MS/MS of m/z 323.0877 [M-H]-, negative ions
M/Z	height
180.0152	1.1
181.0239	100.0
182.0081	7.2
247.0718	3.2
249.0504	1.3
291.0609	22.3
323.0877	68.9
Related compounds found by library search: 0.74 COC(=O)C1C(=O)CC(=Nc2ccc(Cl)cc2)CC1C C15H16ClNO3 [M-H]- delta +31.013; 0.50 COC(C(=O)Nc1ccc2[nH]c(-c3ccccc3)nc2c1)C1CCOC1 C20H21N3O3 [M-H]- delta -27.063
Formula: C15H17FN2O3S
Precursor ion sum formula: C15H16FN2O3S-
Exercise: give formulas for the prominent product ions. 291.0609 C14H12FN2O2S-, 247.0718 C13H12FN2S-, 181.0239 C8H6FN2S-
SMILES: COC(=O)CC(C)CC(=O)Nc1nc2c(C)c(F)ccc2s1
What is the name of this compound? methyl 4-[(5-fluoro-4-methyl-1,3-benzothiazol-2-yl)carbamoyl]-3-methylbutanoate
Which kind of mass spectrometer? Bruker timsTOF Pro 2
Collision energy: 20/40/60 eV combined
CCS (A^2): 179.1
